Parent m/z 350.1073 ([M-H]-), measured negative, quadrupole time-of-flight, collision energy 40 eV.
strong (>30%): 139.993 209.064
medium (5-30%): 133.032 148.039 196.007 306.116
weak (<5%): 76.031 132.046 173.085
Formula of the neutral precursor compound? C17H21NO5S
Elucidated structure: C1(C(=O)O)CCN(C(=O)c2ccc(S(=O)(=O)C3CCCC3)cc2)C1
